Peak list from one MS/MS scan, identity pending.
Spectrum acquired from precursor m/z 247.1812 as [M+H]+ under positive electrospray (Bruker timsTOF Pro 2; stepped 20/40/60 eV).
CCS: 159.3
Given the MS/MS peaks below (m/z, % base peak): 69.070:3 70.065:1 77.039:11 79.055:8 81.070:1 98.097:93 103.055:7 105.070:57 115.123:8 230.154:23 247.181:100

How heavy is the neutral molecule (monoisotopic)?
246.1732
Calculated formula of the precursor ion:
C15H23N2O+
Give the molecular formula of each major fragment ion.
230.154 C15H20NO+, 105.070 C8H9+, 98.097 C6H12N+, 79.055 C6H7+, 77.039 C6H5+
Any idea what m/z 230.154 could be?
C15H20NO+
Neutral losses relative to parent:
H3N (ammonia) to 230.154
Are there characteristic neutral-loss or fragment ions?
77.039 = phenyl
Predicted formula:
C15H22N2O
Anyone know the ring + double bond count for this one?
6
Which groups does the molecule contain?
amide, secondary amine, benzene ring, piperidine
Q: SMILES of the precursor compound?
c1cc(C)cc(CC(=O)NC2CNCCC2C)c1
